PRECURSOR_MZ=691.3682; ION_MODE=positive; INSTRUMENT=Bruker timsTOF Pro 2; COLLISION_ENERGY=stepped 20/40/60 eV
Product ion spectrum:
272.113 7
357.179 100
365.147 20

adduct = [2M+Na]+
formula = C18H26N2O4
